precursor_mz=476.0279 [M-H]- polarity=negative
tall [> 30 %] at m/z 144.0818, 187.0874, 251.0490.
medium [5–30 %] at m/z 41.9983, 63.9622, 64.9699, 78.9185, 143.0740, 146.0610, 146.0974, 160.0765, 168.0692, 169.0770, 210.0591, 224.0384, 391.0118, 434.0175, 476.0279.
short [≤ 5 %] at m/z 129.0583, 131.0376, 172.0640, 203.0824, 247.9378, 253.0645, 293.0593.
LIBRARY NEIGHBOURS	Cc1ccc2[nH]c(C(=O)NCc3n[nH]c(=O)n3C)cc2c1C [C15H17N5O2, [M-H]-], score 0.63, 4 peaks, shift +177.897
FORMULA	C20H20BrN3O4S
GROUPS	amide, sulfonamide, benzene ring, aryl bromide
SMILES	CC(=O)Nc1onc(C)c1-c1ccc(C)c(S(=O)(=O)NCc2ccc(Br)cc2)c1
NAME	N-[4-(3-{[(4-BROMOPHENYL)METHYL]SULFAMOYL}-4-METHYLPHENYL)-3-METHYL-1,2-OXAZOL-5-YL]ACETAMIDE
INSTRUMENT	Orbitrap ID-X, MSn scans merged into one pseudo-MS2
COLLISION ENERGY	merged NCE 20/30/40/60
